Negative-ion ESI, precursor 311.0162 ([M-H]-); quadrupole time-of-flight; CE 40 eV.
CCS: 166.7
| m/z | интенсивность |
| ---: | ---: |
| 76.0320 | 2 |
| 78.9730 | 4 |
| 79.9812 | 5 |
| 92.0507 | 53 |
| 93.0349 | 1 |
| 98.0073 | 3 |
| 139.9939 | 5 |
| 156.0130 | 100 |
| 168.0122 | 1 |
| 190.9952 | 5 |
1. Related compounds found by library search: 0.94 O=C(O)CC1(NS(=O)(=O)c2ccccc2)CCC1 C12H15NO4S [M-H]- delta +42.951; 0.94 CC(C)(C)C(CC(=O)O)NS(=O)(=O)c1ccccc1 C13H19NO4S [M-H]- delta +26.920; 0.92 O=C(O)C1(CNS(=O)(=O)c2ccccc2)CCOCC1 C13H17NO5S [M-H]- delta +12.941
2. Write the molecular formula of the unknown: C12H12N2O4S2
3. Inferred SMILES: C(NS(=O)(=O)c1ccc(C(=O)O)cc1)c1cnc(C)s1
